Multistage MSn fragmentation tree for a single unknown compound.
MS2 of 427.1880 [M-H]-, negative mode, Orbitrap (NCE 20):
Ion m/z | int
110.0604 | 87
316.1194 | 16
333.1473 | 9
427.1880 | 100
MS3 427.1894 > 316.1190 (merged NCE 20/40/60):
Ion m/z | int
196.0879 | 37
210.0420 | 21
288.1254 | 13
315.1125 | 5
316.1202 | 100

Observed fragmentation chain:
C24H23N6O2- -(C6H9NO)-> C18H14N5O-
FORMULA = C24H24N6O2
SMILES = Cc1ccc(CNC(=O)CCc2nnc3c4cc(-c5ccc(C)c(C)c5)nn4ccn23)o1
